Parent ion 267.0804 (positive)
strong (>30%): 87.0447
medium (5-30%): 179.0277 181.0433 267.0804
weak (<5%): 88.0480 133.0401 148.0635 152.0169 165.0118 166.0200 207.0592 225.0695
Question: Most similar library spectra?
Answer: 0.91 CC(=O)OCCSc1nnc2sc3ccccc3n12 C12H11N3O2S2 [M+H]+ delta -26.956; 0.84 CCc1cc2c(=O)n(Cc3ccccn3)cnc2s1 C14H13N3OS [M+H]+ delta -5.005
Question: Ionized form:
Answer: [M+H]+
Question: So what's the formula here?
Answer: C12H14N2O3S
Question: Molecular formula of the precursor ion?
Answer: C12H15N2O3S+
Question: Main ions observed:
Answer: 181.0433 C8H9N2OS+, 179.0277 C8H7N2OS+, 87.0447 C4H7O2+
Question: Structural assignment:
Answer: COc1ccc2nc(SCCOC(C)=O)[nH]c2c1
Question: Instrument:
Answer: Bruker timsTOF Pro 2
Question: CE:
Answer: 20/40/60 eV combined
Question: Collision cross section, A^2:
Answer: 156.9
